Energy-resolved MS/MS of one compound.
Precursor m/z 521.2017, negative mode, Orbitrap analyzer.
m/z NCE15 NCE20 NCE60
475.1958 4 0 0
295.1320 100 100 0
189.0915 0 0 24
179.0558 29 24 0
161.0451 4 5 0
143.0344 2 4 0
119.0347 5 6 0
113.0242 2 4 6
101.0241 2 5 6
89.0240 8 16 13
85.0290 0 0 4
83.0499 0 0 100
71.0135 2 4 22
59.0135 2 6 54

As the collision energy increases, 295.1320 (C19H19O3-) gives way to 83.0499 (C5H7O-) as the dominant ion.
Ion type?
[M+HCOO]-
Give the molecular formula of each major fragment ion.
295.1320 C19H19O3-; 189.0915 C12H13O2-; 179.0558 C6H11O6-; 89.0240 C3H5O3-; 83.0499 C5H7O-; 71.0135 C3H3O2-; 59.0135 C2H3O2-
MolecularFormula:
C25H32O9
Chemical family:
Phenylpropanoids and polyketides > Diarylheptanoids > Linear diarylheptanoids
Structure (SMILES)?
O=C(CCc1ccc(O)cc1)CC(CCc1ccc(O)cc1)OC1OC(CO)C(O)C(O)C1O
Identity:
1,7-bis(4-hydroxyphenyl)-5-[(2R,3R,4S,5S,6R)-3,4,5-trihydroxy-6-(hydroxymethyl)oxan-2-yl]oxyheptan-3-one
